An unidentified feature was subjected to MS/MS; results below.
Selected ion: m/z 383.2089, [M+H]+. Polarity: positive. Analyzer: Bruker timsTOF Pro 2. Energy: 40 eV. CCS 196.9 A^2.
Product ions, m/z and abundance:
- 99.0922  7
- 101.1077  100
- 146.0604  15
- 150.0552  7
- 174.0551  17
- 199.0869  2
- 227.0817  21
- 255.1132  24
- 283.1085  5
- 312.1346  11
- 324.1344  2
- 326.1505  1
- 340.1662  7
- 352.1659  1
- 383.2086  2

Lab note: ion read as [M+H]+, so M = 383.2089 - 1.0073 = 382.2016 Da.
Mass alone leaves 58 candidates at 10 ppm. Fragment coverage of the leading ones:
C14H26N10OS +1.2 ppm, 100%
C12H28FN8O3P +2.7 ppm, 97%
C21H26N4O3 +3.0 ppm, 100%
C16H27ClN8O +5.2 ppm, 99%
Tied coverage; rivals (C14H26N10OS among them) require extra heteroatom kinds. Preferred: C21H26N4O3, +3.0 ppm, RDBE 11.
Annotated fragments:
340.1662 C19H22N3O3+, loss of C2H5N
312.1346 C17H18N3O3+, loss of C4H9N
255.1132 C15H15N2O2+, loss of C6H12N2O
227.0817 C13H11N2O2+, loss of C8H16N2O
174.0551 C10H8NO2+, loss of C11H19N3O
150.0552 C8H8NO2+, loss of C13H19N3O
146.0604 C9H8NO+, loss of C12H19N3O2
101.1077 C5H13N2+, loss of C16H14N2O3
99.0922 C5H11N2+, loss of C16H16N2O3
Annotated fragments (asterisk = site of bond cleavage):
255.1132 *Cc1cccc(NC(=O)c2coc(C3CCC3)n2)c1
150.0552 *C(=O)c1coc(C2CCC2)n1
101.1077 *N1CCN(C)CC1
99.0922 *N1CCN(C)CC1
This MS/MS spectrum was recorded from CN1CCN(C(=O)Cc2cccc(NC(=O)c3coc(C4CCC4)n3)c2)CC1, which has the formula C21H26N4O3.
